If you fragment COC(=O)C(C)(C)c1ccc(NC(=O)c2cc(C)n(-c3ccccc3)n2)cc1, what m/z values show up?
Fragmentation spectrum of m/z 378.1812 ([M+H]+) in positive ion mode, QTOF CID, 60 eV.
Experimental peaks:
tall, >30%: 142.053 [C9H6N2+] 185.072 [C11H9N2O+]
medium, 5-30%: 89.039 103.055 116.051 130.066 [C9H8N+] 156.069 [C10H8N2+]
Ion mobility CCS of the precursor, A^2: 195.7
